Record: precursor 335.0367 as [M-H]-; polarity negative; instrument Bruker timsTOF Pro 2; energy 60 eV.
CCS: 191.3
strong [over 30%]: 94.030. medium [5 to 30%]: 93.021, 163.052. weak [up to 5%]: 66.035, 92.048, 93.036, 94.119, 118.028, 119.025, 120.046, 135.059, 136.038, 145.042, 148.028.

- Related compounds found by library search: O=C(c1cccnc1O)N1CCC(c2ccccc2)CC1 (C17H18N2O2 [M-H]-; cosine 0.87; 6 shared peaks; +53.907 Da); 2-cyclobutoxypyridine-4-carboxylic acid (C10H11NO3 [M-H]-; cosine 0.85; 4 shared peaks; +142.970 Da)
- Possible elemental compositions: C16H10F2O6 (-1.7 ppm), C16H14Cl2N2O2 (+2.2 ppm), C11H16N2O6S2 (-3.0 ppm), C10H14FN4O4PS (-5.3 ppm), C23H9FS (+9.2 ppm); 125 CHNOPSFCl formulas within 10 ppm
- Identify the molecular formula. C16H14Cl2N2O2
- Peak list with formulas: 163.052 C8H7N2O2-; 148.028 C7H4N2O2-; 94.030 C5H4NO-
- Inferred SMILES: O=C(NC1CC(c2ccc(Cl)c(Cl)c2)C1)c1cc[nH]c(=O)c1
- Putative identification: 2-oxo-N-[(1r,3r)-3-(3,4-dichlorophenyl)cyclobutyl]-1,2-dihydropyridine-4-carboxamide
